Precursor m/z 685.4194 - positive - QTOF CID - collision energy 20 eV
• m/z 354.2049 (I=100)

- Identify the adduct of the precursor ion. [2M+Na]+
- Anyone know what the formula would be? C20H29NO3
